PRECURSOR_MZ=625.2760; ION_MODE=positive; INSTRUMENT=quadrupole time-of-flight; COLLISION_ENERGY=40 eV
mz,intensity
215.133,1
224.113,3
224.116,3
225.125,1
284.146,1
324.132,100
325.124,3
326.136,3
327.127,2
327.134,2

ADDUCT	[2M+Na]+
NEUTRAL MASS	301.1426
FORMULA	C16H19N3O3
GROUPS	carboxylic acid, amide, benzene ring, pyrazole
SMILES	Cc1cc(C)c(-c2cc(NC(=O)CCC(=O)O)[nH]n2)cc1C
